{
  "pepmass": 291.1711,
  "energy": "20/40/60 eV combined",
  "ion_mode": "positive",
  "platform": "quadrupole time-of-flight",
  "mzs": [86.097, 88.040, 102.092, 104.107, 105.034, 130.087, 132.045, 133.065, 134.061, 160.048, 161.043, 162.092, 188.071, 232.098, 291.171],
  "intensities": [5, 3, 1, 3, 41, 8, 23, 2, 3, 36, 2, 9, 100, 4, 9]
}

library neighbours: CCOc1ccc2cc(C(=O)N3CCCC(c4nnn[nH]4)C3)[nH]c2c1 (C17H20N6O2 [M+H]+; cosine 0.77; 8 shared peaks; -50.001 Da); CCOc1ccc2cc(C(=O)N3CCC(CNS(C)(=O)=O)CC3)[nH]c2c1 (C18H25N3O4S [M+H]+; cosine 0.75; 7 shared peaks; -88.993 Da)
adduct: [M+H]+
candidate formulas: C16H22N2O3 (+2.7 ppm), C14H27O4P (-3.0 ppm), C15H27ClO3 (-3.6 ppm), C14H19FN6 (-5.9 ppm); 15 CHNOPSFCl formulas within 10 ppm
formula: C16H22N2O3
groups: amide; alcohol; benzene ring; indole
smiles: CCCN(CCO)C(=O)c1cc2ccc(OCC)cc2[nH]1
